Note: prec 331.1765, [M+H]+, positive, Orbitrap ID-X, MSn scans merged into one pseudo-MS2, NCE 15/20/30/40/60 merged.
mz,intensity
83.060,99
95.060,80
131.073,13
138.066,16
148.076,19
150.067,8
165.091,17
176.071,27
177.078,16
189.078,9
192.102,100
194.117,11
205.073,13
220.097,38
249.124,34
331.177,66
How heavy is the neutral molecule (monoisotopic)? 330.1692
Parent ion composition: C17H23N4O3+
Label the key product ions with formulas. 192.102 C11H14NO2+, 95.060 C5H7N2+, 83.060 C4H7N2+
Which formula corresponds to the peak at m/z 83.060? C4H7N2+
The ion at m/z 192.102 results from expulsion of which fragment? C6H9N3O
Which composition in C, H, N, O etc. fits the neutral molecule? C17H22N4O3
Calculate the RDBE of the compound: 9
Key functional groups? methoxy, urea, benzene ring, pyrazole
Inferred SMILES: COc1cc2c(cc1OC)CN(C(=O)NCc1cn[nH]c1C)CC2
